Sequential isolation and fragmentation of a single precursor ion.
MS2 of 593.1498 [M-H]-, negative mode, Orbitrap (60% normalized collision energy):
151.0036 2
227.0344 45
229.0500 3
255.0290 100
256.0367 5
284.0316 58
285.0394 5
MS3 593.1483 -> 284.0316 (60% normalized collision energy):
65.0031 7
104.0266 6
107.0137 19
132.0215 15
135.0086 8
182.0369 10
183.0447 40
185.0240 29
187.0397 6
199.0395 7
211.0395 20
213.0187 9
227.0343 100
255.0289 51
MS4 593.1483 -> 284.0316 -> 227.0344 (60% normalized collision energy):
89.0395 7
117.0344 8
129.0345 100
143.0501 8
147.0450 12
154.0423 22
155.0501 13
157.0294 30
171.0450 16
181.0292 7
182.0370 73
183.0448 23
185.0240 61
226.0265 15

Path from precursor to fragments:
C27H29O15- -(C12H21O9)-> C15H8O6-
Formula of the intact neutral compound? C27H30O15
Proposed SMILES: OCC1OC(Oc2c(-c3ccc(O)cc3)oc3cc(O)cc(O)c3c2=O)C(OC2OC(C)C(O)C(O)C2O)C(O)C1O
Substance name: kaempferol 3-neohesperidoside
List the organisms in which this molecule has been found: Ginkgo biloba, Clitoria ternatea and 10 more
